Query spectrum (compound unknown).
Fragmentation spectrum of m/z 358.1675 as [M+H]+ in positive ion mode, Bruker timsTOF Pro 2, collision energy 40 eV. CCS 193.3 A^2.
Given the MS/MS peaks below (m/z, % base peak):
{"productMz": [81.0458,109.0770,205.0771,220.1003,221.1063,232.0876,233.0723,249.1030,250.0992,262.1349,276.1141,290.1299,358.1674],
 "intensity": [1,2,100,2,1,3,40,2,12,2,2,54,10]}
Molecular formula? C21H19N5O. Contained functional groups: amide, benzene ring, pyridine, pyrazole. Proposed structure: CC(Cn1cccn1)NC(=O)c1cc(-c2ccncc2)nc2ccccc12.
